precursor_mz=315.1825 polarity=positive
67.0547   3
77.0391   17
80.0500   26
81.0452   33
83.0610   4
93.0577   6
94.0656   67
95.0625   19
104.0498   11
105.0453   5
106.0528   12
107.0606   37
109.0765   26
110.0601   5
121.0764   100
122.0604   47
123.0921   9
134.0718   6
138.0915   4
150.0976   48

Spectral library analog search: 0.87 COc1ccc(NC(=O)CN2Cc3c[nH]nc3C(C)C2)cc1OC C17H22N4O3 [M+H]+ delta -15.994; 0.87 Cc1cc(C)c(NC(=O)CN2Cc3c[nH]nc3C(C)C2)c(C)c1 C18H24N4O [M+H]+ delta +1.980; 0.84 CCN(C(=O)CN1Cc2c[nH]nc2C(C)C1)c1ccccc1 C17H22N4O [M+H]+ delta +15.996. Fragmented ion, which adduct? [M+H]+. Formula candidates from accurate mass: C17H22N4O2 (+3.0 ppm), C17H30OS2 (+4.5 ppm), C22H22N2 (-9.8 ppm); 28 CHNOPSFCl formulas within 10 ppm. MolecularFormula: C17H22N4O2. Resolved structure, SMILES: CCOc1ccc(NC(=O)CN2Cc3c[nH]nc3C(C)C2)cc1. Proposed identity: N-(4-ethoxyphenyl)-2-{7-methyl-2H,4H,5H,6H,7H-pyrazolo[4,3-c]pyridin-5-yl}acetamide. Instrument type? Bruker timsTOF Pro 2. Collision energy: 60 eV. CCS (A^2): 184.4.
